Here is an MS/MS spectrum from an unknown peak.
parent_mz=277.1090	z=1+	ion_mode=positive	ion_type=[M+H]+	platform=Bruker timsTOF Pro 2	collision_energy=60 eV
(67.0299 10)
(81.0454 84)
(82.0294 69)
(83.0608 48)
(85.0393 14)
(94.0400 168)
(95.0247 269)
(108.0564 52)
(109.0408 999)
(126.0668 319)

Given [M+H]+, one obtains M = 277.1090 - 1.0073 = 276.1017 Da.
26 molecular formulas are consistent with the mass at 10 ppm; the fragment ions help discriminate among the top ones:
C13H13FN4O2 -1.9 ppm, 100%
C16H12N4O +2.2 ppm, 100%
C14H17N2O2P -3.8 ppm, 100%
C8H16N6O3S +4.6 ppm, 100%
C10H14F2N4O3 -6.1 ppm, 100%
Fragment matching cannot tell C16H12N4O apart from C13H13FN4O2; the correct formula is C13H13FN4O2 (-1.9 ppm, RDBE 9).
Fragment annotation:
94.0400 C4H4N3+, loss of C9H10FNO2
83.0608 C4H7N2+, loss of C9H7FN2O2
Pretty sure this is COc1nccc(NC(=O)NCc2cccc(F)c2)n1 - formula checks out as C13H13FN4O2.
